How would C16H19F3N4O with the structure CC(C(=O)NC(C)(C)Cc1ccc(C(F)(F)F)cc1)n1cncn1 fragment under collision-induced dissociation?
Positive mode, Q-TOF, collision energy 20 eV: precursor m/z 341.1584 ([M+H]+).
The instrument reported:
[
96.0562[4%] C4H6N3+,
181.1093[94%] C8H13N4O+,
227.1054[2%],
244.1315[7%] C13H17F3N+,
321.1532[6%] C16H19F2N4O+,
341.1593[100%] C16H20F3N4O+
]
Collision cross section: 170.1
